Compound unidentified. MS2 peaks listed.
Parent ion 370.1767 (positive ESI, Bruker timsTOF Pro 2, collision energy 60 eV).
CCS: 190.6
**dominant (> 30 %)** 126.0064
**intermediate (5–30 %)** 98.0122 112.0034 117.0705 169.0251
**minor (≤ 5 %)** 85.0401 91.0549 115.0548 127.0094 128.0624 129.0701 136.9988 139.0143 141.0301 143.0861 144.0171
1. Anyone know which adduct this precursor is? [M+H]+
2. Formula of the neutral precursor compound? C20H23N3O4
3. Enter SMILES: COc1c(C(=O)N2CC3(CCCCC3)C2c2ccccc2)[nH]c(=O)[nH]c1=O
